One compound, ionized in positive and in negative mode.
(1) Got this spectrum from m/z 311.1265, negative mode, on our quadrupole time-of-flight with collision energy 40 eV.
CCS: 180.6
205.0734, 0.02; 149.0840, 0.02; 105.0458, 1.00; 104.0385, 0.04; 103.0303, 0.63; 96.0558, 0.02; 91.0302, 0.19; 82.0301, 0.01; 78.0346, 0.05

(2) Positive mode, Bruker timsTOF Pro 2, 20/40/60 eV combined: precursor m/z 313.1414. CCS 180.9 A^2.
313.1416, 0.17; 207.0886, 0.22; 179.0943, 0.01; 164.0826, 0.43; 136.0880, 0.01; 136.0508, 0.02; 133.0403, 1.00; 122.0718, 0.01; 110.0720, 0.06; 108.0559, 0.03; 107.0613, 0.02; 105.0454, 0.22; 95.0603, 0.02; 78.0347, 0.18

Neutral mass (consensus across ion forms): 312.1338 from 311.1265 as [M-H]-; 312.1341 from 313.1414 as [M+H]+
Question: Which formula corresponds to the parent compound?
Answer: C15H16N6O2
Question: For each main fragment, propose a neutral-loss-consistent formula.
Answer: from the [M+H]+ precursor, 207.0886 C9H11N4O2+, 164.0826 C8H10N3O+, 133.0403 C7H5N2O+, 105.0454 C6H5N2+, 78.0347 C5H4N+
Question: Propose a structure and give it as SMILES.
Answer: Cn1cc(N2CCC(NC(=O)c3cc(C#N)cn3C)C2=O)cn1
